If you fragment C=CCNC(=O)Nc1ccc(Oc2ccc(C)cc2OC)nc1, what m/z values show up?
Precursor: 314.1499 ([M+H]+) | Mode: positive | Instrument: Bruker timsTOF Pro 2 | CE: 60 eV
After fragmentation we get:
INTENSE (> 30 %):
77.0386,91.0545,92.0619,107.0497,122.0730,225.0663
MODERATE (5–30 %):
79.0541,121.0650
